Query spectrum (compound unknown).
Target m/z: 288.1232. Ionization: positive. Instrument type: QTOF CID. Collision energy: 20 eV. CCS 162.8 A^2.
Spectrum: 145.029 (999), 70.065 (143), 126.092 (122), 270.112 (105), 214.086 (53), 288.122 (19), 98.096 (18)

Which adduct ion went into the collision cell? [M+H]+. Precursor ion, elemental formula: C16H18NO4+. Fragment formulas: 270.112 C16H16NO3+; 214.086 C13H12NO2+; 145.029 C9H5O2+; 126.092 C7H12NO+; 70.065 C4H8N+. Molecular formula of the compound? C16H17NO4. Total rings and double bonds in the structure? 9. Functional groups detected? carboxylic acid, amide, benzene ring, furan. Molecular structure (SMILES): CC(CN(C(=O)c1coc2ccccc12)C1CC1)C(=O)O.
